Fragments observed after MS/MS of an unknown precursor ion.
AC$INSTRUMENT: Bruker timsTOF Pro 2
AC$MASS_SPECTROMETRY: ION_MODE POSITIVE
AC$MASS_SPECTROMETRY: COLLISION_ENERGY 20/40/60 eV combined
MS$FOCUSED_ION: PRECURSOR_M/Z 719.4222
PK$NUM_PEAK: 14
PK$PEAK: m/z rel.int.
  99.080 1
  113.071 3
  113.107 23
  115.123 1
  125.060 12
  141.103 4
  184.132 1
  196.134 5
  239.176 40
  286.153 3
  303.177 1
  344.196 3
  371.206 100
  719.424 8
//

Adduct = [2M+Na]+
Formula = C18H28N4O3
Smiles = CC1OCCCC1C(=O)N1CCCN(Cc2noc(C3CC3)n2)CC1
